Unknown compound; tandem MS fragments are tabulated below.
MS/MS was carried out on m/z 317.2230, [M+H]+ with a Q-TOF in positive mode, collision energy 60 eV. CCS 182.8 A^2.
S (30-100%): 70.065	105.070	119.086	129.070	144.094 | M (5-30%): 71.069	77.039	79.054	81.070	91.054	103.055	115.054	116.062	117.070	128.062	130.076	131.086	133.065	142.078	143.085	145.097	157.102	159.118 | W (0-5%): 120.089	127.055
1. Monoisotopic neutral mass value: 316.2151
2. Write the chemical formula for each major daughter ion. 159.118 C12H15+; 144.094 C11H12+; 131.086 C10H11+; 129.070 C10H9+; 119.086 C9H11+; 105.070 C8H9+; 91.054 C7H7+; 70.065 C4H8N+
3. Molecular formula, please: C19H28N2O2
4. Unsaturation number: 7
5. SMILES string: Cc1cccc(C2CCCN2C(=O)NC2CCC(O)CC2)c1C
